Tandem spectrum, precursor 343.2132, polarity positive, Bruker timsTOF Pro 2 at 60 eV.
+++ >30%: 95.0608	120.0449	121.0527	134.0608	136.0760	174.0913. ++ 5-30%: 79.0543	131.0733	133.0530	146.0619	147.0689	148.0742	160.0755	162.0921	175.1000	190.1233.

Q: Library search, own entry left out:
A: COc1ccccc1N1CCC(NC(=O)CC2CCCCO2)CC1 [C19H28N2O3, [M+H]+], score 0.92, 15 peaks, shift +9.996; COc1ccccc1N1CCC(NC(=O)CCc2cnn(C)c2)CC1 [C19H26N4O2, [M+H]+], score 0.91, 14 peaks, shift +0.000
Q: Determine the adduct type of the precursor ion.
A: [M+NH4]+
Q: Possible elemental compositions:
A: C19H23N3O2 (+1.1 ppm), C15H29ClFNO3 (-8.1 ppm), C16H27N3O2S (-9.3 ppm); 28 CHNOPSFCl formulas within 10 ppm
Q: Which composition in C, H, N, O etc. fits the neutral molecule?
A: C19H23N3O2
Q: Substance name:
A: N-{2-[(5-methoxy-4-methylpyridin-3-yl)methyl]-1,2,3,4-tetrahydroisoquinolin-5-yl}acetamide
Q: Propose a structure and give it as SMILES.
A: COc1cncc(CN2CCc3c(cccc3NC(C)=O)C2)c1C
